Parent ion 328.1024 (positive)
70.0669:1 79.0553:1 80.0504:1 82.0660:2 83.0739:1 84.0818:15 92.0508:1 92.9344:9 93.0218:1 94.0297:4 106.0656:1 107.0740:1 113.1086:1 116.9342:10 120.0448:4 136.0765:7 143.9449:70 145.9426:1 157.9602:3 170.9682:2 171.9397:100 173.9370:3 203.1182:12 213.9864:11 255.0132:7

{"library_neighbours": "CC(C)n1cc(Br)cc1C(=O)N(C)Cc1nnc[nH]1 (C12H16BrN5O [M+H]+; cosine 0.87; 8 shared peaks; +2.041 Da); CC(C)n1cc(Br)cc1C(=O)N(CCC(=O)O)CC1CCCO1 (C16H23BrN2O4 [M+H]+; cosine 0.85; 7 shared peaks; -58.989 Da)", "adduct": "[M+H]+", "formula": "C14H22BrN3O", "fragments": "171.9397 C5H3BrNO+; 143.9449 C4H3BrN+; 84.0818 C5H10N+", "rdbe": "5", "groups": "amide; secondary amine; pyrrolidine; aryl bromide", "smiles": "c1(C(=O)N2CCCC2CNC)cc(Br)cn1C(C)C", "instrument": "Bruker timsTOF Pro 2", "collision_energy": "60 eV", "ccs": "175.1"}
